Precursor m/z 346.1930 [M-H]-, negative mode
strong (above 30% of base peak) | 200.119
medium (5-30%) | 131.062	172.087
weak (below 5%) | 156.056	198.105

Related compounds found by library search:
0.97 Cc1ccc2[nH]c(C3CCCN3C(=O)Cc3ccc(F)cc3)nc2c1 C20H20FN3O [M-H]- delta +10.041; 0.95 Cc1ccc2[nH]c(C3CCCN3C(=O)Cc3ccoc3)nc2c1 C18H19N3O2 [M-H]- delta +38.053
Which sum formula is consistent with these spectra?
C22H25N3O
Interpreted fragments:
200.119 C12H14N3-; 172.087 C10H10N3-; 131.062 C8H7N2-
Anyone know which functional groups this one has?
amide; benzene ring; pyrrolidine; imidazole
What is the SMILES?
Cc1ccc(C)c(CC(=O)N2CCCC2c2nc3cc(C)ccc3[nH]2)c1
Instrument:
Bruker timsTOF Pro 2
CE:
40 eV
Collision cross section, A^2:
191.0
